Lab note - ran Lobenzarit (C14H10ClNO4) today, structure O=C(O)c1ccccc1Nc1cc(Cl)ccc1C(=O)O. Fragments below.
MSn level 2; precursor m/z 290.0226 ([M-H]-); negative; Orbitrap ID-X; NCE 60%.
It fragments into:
41.9981 7.8; 44.9977 100.0 "CHO2-"; 166.0059 6.3; 166.0657 34.4 "C12H8N-"; 192.0448 3.7 "C13H6NO-"; 228.0219 3.4 "C13H7ClNO-"
